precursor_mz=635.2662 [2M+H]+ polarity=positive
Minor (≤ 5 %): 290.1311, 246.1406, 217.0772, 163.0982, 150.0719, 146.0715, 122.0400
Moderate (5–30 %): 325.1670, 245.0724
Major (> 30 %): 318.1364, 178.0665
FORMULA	C15H16FN5O2
SMILES	CN(C)C(=O)c1cn(C2CCN(c3ccccc3F)C2=O)nn1
INSTRUMENT	Bruker timsTOF Pro 2
COLLISION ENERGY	20/40/60 eV combined
CCS	233.8
